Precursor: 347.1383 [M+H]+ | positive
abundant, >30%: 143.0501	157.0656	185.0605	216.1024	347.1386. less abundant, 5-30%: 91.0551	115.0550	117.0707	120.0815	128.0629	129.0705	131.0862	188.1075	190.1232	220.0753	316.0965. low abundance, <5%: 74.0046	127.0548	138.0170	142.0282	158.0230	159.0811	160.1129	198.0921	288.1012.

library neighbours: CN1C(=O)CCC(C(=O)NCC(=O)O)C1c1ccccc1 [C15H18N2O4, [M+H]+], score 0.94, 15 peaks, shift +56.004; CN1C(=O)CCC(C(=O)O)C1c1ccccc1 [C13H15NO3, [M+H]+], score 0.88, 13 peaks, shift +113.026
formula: C16H18F4N2O2
groups: amide; lactam; benzene ring
smiles: C1(c2ccccc2)C(C(=O)NCC(F)(F)C(F)F)CCC(=O)N1C
name: 1-methyl-6-oxo-2-phenyl-N-(2,2,3,3-tetrafluoropropyl)piperidine-3-carboxamide
instrument: Bruker timsTOF Pro 2
collision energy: stepped 20/40/60 eV
ccs: 175.1
